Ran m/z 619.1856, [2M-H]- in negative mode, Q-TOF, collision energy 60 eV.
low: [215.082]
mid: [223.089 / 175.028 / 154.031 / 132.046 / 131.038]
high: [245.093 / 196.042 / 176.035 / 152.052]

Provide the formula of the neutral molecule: C14H15FN2O5. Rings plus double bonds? 8. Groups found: carboxylic acid; amide; benzene ring; morpholine; aryl fluoride. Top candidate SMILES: CC(=O)Nc1cc(C(=O)N2CCOCC2C(=O)O)ccc1F.
